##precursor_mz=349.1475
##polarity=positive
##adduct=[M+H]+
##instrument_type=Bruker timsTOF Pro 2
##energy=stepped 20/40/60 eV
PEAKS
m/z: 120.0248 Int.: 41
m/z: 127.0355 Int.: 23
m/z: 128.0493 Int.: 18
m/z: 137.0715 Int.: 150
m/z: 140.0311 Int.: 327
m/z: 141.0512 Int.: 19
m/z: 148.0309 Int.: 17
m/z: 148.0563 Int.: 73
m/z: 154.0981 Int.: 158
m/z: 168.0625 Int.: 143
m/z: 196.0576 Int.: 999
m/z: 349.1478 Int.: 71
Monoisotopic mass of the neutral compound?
348.1398
Which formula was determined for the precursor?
C17H19F2N4O2+
Peak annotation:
196.0576 C10H8F2NO+; 168.0625 C9H8F2N+; 148.0563 C9H7FN+; 140.0311 C7H4F2N+; 137.0715 C7H9N2O+
Fragment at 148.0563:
C9H7FN+
Interpret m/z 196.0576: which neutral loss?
C7H11N3O
Neutral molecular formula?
C17H18F2N4O2
RDBE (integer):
10
Groups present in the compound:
amide; lactam; benzene ring; pyrazole; aryl fluoride
Enter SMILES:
CC(C)c1[nH]ncc1C(=O)NC1CC(=O)N(c2c(F)cccc2F)C1
